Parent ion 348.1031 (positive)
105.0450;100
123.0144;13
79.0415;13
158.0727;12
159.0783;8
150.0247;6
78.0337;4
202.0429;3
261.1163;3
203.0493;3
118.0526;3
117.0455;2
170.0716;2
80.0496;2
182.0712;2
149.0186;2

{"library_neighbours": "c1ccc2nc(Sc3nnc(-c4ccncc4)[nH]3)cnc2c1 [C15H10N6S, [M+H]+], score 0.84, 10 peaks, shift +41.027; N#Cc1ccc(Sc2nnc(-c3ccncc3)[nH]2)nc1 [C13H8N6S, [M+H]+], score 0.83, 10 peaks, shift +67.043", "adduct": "[M+H]+", "neutral_mass": "347.0953", "formula": "C17H13N7S", "fragments": "202.0429 C10H8N3S+, 158.0727 C9H8N3+, 79.0415 C5H5N+, 78.0337 C5H4N+", "rdbe": "15", "groups": "pyridine; pyrimidine", "smiles": "Cc1cc(Sc2nnc(-c3ccncc3)[nH]2)nc(-c2ccncc2)n1", "name": "4-methyl-2-(pyridin-4-yl)-6-{[5-(pyridin-4-yl)-4H-1,2,4-triazol-3-yl]sulfanyl}pyrimidine", "instrument": "Bruker timsTOF Pro 2", "collision_energy": "60 eV", "ccs": "191.1"}
